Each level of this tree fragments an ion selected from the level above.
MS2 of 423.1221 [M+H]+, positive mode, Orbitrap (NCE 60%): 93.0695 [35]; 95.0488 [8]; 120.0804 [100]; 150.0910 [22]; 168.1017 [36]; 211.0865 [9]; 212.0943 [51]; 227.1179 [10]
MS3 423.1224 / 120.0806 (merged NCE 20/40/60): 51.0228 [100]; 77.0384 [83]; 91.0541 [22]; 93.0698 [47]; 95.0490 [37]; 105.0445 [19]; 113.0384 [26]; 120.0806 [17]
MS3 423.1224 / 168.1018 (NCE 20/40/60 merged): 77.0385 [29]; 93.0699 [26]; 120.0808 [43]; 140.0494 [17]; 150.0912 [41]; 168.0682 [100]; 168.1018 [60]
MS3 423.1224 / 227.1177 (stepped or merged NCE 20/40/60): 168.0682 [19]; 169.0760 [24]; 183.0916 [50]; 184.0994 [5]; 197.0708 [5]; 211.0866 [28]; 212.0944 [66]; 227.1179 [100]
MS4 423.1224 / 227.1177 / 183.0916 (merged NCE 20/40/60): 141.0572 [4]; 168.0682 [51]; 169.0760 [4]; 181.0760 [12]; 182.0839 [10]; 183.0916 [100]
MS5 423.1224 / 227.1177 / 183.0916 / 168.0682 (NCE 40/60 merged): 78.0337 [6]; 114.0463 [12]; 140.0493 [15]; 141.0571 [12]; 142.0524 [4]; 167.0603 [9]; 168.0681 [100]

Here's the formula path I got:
C22H20ClN4O3+, minus C14H10ClN3O3 gives C8H10N+
C22H20ClN4O3+, minus C8H5ClN2O2 gives C14H15N2O+, minus C2H4O gives C12H11N2+, minus CH3 gives C11H8N2+
Q: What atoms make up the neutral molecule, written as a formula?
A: C22H19ClN4O3
Q: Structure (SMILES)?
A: COc1c(C)cnc(Cn2cccc(-c3nc(-c4ccccc4Cl)no3)c2=O)c1C
